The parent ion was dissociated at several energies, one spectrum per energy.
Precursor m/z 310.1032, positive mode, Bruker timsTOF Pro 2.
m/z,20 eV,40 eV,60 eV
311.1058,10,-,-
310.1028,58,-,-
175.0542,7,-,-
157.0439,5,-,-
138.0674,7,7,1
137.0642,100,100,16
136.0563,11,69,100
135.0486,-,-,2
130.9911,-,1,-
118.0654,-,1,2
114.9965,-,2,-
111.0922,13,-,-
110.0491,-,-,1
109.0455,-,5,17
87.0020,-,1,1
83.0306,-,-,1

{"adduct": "[M+H]+", "fragments": "136.0563 C8H7FN+, 111.0922 C6H11N2+, 109.0455 C7H6F+", "formula": "C14H16FN3O2S", "smiles": "CC(C)n1cnc(S(=O)(=O)N2CCc3c(F)cccc32)c1"}
